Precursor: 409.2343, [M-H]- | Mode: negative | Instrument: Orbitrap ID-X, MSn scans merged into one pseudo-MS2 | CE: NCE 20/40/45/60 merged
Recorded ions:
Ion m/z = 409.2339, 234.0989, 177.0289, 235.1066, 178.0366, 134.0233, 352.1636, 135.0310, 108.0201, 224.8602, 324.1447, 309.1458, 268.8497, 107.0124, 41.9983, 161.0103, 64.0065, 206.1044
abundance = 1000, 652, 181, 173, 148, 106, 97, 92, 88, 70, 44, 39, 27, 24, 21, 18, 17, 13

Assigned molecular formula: C22H30N6O2
Tentative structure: CCCCOc1nc(N)c2c(n1)N(Cc1cccc(CN3CCCC3)c1)CC(=O)N2
Identify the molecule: Vesatolimod
